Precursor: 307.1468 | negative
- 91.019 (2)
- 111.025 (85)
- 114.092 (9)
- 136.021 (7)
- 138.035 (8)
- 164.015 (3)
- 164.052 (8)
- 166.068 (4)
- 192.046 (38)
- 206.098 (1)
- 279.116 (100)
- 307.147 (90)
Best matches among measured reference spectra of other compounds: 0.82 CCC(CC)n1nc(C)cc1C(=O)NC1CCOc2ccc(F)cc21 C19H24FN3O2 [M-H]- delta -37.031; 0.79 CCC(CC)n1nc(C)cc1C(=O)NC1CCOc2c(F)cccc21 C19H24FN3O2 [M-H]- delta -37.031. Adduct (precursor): [M-H]-. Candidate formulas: C18H25ClO2 (-0.8 ppm), C16H21FN2O3 (+1.5 ppm), C14H23F3N2S (+2.2 ppm); 26 CHNOPSFCl formulas within 10 ppm. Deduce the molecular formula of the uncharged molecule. C16H21FN2O3. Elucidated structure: CC1CN(C(=O)NC2CCOc3ccc(F)cc32)C(C)CO1. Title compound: N-(6-fluoro-3,4-dihydro-2H-1-benzopyran-4-yl)-2,5-dimethylmorpholine-4-carboxamide. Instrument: Bruker timsTOF Pro 2. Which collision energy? stepped 20/40/60 eV. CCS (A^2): 173.8.
